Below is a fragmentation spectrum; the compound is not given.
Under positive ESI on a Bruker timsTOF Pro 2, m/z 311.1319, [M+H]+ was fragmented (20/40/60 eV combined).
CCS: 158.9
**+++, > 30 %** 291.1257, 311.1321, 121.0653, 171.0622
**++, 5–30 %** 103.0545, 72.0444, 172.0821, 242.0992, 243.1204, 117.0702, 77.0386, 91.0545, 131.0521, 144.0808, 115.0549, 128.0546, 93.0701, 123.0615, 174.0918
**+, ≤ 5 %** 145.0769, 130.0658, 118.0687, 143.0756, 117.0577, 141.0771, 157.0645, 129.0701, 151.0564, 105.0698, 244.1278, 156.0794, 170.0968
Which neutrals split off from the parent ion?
FH (hydrogen fluoride) to 291.1257
What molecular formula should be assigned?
C14H16F2N4O2
Resolved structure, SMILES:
CC(NC(=O)CCn1cncn1)c1cccc(OC(F)F)c1
